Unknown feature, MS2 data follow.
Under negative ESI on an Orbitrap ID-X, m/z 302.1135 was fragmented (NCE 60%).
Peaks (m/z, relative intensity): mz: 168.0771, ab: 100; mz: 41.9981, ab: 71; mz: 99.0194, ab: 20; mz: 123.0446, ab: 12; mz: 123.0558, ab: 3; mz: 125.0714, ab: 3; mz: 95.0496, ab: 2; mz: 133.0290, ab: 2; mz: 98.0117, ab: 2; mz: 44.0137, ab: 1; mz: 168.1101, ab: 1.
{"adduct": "[M-H]-", "formula": "C15H17N3O4", "smiles": "O=C1NC(=O)C2(CCCN(C(=O)Cc3ccc(O)cc3)C2)N1"}
